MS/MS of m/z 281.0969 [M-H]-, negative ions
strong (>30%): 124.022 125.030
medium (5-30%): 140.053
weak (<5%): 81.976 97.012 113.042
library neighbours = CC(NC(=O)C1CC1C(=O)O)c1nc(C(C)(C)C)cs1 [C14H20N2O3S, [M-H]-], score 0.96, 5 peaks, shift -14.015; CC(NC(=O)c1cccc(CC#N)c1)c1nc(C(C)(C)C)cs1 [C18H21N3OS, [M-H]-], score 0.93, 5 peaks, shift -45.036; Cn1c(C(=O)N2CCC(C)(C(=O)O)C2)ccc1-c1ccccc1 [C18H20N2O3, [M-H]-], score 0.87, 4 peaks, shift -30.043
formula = C13H18N2O3S
fragments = 140.053 C7H10NS-; 124.022 C6H6NS-; 81.976 C3NS-
smiles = CC(C)(C)c1csc(CNC(=O)C2CC2C(=O)O)n1
name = 2-{[(4-tert-butyl-1,3-thiazol-2-yl)methyl]carbamoyl}cyclopropane-1-carboxylic acid
instrument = Bruker timsTOF Pro 2
collision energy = 60 eV
ccs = 182.4
